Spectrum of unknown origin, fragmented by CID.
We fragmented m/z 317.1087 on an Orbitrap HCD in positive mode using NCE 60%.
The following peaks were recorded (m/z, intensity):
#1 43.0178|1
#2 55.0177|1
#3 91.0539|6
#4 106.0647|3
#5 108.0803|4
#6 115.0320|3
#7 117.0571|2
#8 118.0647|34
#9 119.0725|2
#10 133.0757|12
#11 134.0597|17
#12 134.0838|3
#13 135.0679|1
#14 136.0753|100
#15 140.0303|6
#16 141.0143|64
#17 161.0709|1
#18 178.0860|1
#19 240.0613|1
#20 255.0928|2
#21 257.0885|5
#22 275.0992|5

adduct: [M+H]+
neutral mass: 316.1023
precursor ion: C17H15F2N2O2+
fragments: 275.0992 C15H13F2N2O+, 257.0885 C15H11F2N2+, 141.0143 C7H3F2O+, 140.0303 C7H4F2N+, 134.0597 C8H8NO+, 133.0757 C8H9N2+, 118.0647 C8H8N+, 91.0539 C7H7+
neutral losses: C2H2O (ketene) to 275.0992
diagnostic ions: 91.0539 = benzyl/tropylium
formula: C17H14F2N2O2
rdbe: 11
groups: amide; benzene ring; aryl fluoride
smiles: CC(=O)N1CCc2ccc(NC(=O)c3c(F)cccc3F)cc21
